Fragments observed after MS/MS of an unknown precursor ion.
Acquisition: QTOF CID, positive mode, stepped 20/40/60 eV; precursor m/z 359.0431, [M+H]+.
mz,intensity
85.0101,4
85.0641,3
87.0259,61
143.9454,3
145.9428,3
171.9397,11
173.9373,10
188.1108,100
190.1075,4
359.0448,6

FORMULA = C14H19BrN2O2S
SMILES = O=C(c1cc(Br)c[nH]1)N(CC1CCCO1)C1CCSC1
